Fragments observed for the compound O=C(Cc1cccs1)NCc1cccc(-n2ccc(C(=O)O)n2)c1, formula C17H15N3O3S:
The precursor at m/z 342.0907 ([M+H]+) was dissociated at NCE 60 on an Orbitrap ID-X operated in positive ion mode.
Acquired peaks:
56.0131(63)
89.0385(30)
96.0028(47)
97.0106(152)
123.9977(37)
128.0495(62)
129.0573(87)
130.0652(67)
155.0603(1000)
156.0681(64)
170.0714(28)
201.0660(114)
202.0738(401)
216.0771(83)
218.0904(27)
244.0718(163)
